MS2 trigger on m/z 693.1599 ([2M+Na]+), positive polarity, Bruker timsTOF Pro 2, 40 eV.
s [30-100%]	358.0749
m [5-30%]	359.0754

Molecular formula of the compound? C16H18ClN3OS. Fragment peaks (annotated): 358.0749 C16H18ClN3NaOS+.
